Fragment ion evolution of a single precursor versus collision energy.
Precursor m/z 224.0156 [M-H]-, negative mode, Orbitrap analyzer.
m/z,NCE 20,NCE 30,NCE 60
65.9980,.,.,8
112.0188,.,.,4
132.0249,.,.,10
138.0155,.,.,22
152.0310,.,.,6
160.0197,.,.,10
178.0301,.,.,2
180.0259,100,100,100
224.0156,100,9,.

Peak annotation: 180.0259 C9H4F2NO-
Which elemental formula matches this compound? C10H5F2NO3
Deduced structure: O=C(O)c1c[nH]c2cc(F)c(F)cc2c1=O
